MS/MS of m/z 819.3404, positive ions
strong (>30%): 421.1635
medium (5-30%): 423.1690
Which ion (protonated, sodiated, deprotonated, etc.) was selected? [2M+Na]+. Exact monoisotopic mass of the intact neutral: 398.1754. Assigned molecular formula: C21H23FN4O3. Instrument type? Bruker timsTOF Pro 2. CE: 40 eV. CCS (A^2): 289.8.
